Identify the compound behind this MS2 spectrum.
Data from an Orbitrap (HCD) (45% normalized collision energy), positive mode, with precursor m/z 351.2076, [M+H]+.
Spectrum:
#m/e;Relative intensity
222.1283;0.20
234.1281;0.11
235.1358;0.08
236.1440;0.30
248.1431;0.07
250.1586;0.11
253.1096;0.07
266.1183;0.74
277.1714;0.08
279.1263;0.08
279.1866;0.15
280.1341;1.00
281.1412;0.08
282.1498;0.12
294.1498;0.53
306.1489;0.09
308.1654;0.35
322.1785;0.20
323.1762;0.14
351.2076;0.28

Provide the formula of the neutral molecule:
C22H26N2O2
Structure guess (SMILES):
CCOC(=O)C1=CC2(CC)CCCN3CCc4c(n1c1ccccc41)C32
So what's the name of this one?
vinpocetine
Literature-reported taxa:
Catharanthus roseus
